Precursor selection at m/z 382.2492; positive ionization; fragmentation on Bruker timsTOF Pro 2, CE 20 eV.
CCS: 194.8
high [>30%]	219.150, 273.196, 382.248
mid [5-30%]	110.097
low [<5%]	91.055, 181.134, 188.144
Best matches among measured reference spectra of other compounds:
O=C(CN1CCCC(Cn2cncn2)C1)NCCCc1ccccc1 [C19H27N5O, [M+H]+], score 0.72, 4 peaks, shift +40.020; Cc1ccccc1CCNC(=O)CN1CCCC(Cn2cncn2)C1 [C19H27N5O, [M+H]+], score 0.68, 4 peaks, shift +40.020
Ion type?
[M+H]+
What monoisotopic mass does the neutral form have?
381.2416
Formulas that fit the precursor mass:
C23H31N3O2 (+0.8 ppm), C16H36N3O5P (+7.0 ppm), C11H28F5N9 (+8.2 ppm), C28H31N (-9.8 ppm); 33 CHNOPSFCl formulas within 10 ppm
Which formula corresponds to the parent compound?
C23H31N3O2
Which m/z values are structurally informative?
91.055 = benzyl/tropylium
Propose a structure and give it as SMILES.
CCN(Cc1ccccc1)C(=O)C(C)N1CCC(Oc2ccncc2C)CC1
